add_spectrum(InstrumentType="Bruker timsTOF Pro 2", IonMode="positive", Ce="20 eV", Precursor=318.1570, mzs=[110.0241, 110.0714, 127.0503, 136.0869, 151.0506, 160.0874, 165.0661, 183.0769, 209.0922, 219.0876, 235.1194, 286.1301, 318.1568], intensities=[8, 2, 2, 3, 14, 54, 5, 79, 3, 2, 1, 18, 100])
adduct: [M+H]+
formula: C15H19N5O3
fragments: 286.1301 C14H16N5O2+, 209.0922 C10H13N2O3+, 183.0769 C8H11N2O3+, 165.0661 C8H9N2O2+, 160.0874 C9H10N3+, 151.0506 C7H7N2O2+, 110.0241 C5H4NO2+
neutral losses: CH4O (methanol) to 286.1301
rdbe: 9
smiles: COC1CC(c2nc(C3CC3)n[nH]2)N(C(=O)c2ncoc2C)C1
name: 3-cyclopropyl-5-[(2S,4R)-4-methoxy-1-(5-methyl-1,3-oxazole-4-carbonyl)pyrrolidin-2-yl]-1H-1,2,4-triazole
